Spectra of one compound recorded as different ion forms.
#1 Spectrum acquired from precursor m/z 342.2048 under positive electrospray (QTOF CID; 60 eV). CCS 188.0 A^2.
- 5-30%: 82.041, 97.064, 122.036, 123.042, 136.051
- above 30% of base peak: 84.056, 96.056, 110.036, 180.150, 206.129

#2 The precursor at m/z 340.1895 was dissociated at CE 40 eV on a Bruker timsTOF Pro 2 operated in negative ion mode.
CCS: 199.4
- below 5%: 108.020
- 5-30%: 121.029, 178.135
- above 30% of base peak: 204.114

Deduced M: 341.1975 from 342.2048 as [M+H]+, 341.1968 from 340.1895 as [M-H]-.
Q: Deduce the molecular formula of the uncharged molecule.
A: C17H23N7O
Q: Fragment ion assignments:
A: from the [M+H]+ precursor, 206.129 C11H16N3O+, 180.150 C10H18N3+, 110.036 C4H4N3O+, 96.056 C4H6N3+, 84.056 C3H6N3+
Q: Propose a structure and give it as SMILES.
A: N#CCCn1ccc(NC(=O)Nc2cc(CC3CCCCC3)n[nH]2)n1
